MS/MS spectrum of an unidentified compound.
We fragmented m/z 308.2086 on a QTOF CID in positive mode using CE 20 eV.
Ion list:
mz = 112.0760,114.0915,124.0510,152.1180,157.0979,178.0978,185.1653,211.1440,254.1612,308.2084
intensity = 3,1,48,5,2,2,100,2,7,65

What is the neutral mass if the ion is [M+H]+? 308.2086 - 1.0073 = 307.2013 Da.
Elemental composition C15H25N5O2 (+1.6 ppm, RDBE 6), picked from 9 formulas within 10 ppm.
Identify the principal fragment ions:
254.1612 C11H20N5O2+, loss of C4H6
185.1653 C10H21N2O+, loss of C5H5N3O
152.1180 C8H14N3+, loss of C7H12N2O2
124.0510 C5H6N3O+, loss of C10H20N2O
112.0760 C6H10NO+, loss of C9H16N4O
Cleavage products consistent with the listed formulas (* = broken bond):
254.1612 *N(CC1CN(C)CCO1)C(=O)c1cnn(C)c1N
185.1653 *N(CC1CC1)CC1CN(C)CCO1
124.0510 *C(=O)c1cnn(C)c1N
112.0760 *CC1CN(C)CCO1
This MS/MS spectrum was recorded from CN1CCOC(CN(CC2CC2)C(=O)c2cnn(C)c2N)C1, which has the formula C15H25N5O2.
